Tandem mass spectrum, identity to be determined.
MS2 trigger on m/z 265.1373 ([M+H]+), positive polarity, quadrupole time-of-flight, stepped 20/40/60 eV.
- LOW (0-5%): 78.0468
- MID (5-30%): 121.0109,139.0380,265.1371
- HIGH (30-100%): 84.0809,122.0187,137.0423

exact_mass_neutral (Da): 264.1296. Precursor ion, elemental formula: C14H21N2OS+. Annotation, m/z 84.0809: C5H10N+. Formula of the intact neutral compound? C14H20N2OS. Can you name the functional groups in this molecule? amide; secondary amine; thioether; benzene ring; piperidine. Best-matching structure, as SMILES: CSc1ccc(CNC(=O)C2CCCCN2)cc1.
